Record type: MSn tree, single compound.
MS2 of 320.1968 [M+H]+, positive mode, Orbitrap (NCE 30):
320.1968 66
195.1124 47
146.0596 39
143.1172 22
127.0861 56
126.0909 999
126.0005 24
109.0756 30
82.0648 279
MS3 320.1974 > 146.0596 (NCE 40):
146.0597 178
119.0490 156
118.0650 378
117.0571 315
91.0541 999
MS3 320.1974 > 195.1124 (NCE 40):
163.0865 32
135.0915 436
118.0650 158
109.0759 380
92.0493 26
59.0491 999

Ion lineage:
C17H26N3O3+ -(C8H18N2O2)-> C9H8NO+
C17H26N3O3+ -(C7H11NO)-> C10H15N2O2+
Write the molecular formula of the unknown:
C17H25N3O3
Enter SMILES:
COC(C)C(=O)Nc1cccc(NC(=O)CCC2CCNC2)c1
